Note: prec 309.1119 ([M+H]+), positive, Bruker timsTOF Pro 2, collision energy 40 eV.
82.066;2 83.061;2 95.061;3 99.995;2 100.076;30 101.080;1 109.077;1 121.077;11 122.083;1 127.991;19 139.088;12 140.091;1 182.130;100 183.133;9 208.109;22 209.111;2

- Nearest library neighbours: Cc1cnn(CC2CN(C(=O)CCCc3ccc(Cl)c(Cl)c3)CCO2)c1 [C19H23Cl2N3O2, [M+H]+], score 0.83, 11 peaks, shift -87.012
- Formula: C14H17ClN4O2
- Which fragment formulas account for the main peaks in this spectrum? 208.109 C10H14N3O2+; 182.130 C9H16N3O+; 139.088 C7H11N2O+; 127.991 C5H3ClNO+; 121.077 C7H9N2+; 100.076 C5H10NO+
- Which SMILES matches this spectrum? Cc1cnn(CC2CN(C(=O)c3cc(Cl)c[nH]3)CCO2)c1
